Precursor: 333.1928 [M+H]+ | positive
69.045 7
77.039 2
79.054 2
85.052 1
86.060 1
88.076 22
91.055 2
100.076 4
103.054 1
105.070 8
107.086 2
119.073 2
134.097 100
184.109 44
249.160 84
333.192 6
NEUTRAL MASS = 332.1848
FORMULA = C17H24N4O3
PRECURSOR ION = C17H25N4O3+
FRAGMENTS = 249.160 C14H21N2O2+; 184.109 C8H14N3O2+; 134.097 C9H12N+; 105.070 C8H9+; 100.076 C5H10NO+; 88.076 C4H10NO+; 69.045 C3H5N2+
NAME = N-(2,3-dimethylphenyl)-2-[(2-methoxyethyl)[(3-methyl-1,2,4-oxadiazol-5-yl)methyl]amino]acetamide
SMILES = O=C(CN(CCOC)Cc1nc(C)no1)Nc1cccc(C)c1C
INSTRUMENT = Bruker timsTOF Pro 2
COLLISION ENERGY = 20/40/60 eV combined
CCS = 179.5
